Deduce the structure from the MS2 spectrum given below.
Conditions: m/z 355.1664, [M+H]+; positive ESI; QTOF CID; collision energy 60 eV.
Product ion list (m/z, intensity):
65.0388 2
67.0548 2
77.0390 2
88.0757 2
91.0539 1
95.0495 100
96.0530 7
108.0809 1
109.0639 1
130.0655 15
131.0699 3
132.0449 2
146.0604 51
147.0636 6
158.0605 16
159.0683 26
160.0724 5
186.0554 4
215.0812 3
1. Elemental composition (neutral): C20H22N2O4
2. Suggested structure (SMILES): c1cc(=O)c2ccccc2n1CC(=O)N(CCOC)Cc1ccc(C)o1
